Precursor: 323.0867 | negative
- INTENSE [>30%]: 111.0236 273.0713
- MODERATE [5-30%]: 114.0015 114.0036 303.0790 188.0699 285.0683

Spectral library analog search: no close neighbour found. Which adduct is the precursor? [M-H]-. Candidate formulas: C15H17FN2O3S (-1.3 ppm), C10H17F5N2O2S (+2.7 ppm), C16H15F3N2S (+9.8 ppm); 74 CHNOPSFCl formulas within 10 ppm. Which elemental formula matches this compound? C15H17FN2O3S. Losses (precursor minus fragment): FH (hydrogen fluoride) to 303.0790. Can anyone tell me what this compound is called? 2-(2-fluorophenoxy)-N-{[4-(hydroxymethyl)-1,3-thiazol-2-yl]methyl}butanamide. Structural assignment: c1cccc(F)c1OC(CC)C(=O)NCc1nc(CO)cs1. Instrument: Bruker timsTOF Pro 2. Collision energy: 20 eV. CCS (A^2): 177.3.
